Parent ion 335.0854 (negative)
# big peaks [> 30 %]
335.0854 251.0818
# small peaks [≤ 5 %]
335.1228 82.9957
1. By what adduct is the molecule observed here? [M-H]-
2. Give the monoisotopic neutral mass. 336.0932
3. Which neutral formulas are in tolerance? C19H16N2O2S (-1.7 ppm), C9H22FN2O6PS (+1.9 ppm), C14H19F2O5P (-3.4 ppm), C13H22Cl2N4S (-4.6 ppm); 45 CHNOPSFCl formulas within 5 ppm
4. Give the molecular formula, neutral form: C19H16N2O2S
5. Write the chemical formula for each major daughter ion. 251.0818 C15H11N2O2-
6. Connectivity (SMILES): Cc1cccc(NC(=O)c2cccc(NC(=O)c3cccs3)c2)c1
7. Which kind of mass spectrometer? Orbitrap ID-X
8. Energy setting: NCE 20
